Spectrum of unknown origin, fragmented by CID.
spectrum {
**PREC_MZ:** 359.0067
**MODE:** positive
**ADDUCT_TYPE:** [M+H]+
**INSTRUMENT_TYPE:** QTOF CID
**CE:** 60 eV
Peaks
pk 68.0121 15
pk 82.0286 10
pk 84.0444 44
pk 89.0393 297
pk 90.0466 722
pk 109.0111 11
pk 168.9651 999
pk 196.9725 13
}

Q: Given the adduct [M+H]+, what is the neutral mass? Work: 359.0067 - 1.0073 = 357.9994 Da.
Allowing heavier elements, C13H15BrN2O3S fits at +2.1 ppm (RDBE 7).
MS2 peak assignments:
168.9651 C7H6Br+, loss of C6H10N2O3S
90.0466 C7H6+, loss of C6H10BrN2O3S
89.0393 C7H5+, loss of C6H11BrN2O3S
84.0444 C4H6NO+, loss of C9H10BrNO2S
Substructure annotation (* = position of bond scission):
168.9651 *c1cc(Br)ccc1C
90.0466 *c1ccc(C)c(*)c1
89.0393 *c1ccc(C)c(*)c1
84.0444 *c1cc(C)no1
The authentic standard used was 5-bromo-N,2-dimethyl-N-[(3-methyl-1,2-oxazol-5-yl)methyl]benzene-1-sulfonamide, C13H15BrN2O3S, SMILES Cc1cc(CN(C)S(=O)(=O)c2cc(Br)ccc2C)on1.
